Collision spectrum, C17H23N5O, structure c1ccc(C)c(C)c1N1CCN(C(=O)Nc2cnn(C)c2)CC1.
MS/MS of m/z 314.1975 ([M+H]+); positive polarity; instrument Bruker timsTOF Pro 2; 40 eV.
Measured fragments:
96.0562; 4 / 105.0698; 2 / 120.0807; 3 / 124.0519; 2 / 131.0736; 8 / 132.0811; 9 / 133.0890; 44 / 146.0963; 10 / 148.1125; 100 / 149.1090; 2 / 160.1130; 2 / 174.1284; 4 / 189.1386; 13 / 191.1546; 93 / 217.1338; 2
Collision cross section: 276.3
